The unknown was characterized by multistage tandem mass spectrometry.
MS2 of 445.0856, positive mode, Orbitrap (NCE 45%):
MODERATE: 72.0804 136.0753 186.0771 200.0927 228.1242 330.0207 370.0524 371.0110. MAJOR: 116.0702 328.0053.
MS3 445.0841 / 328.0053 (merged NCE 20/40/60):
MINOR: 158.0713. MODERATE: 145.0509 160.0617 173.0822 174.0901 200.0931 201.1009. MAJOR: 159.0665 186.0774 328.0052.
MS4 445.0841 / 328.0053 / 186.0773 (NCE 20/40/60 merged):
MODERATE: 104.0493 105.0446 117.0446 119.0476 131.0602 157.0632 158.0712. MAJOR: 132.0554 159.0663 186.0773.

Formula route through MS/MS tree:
C15H22IN6O2+, minus C5H11NO2 gives C10H11IN5+
ADDUCT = [M+H]+
FORMULA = C15H21IN6O2
SMILES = COC(=O)NC(C)CNc1nccc(-c2cn(C(C)C)nc2I)n1
